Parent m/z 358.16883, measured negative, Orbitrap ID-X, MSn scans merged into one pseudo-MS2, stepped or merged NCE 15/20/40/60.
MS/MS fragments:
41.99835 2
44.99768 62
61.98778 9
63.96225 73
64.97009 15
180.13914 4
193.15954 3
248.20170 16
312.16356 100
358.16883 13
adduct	[M+HCOO]-
formula	C16H27NO3S
smiles	O=C(NC1CCS(=O)(=O)CC1)C1CCC2CCCCC2C1
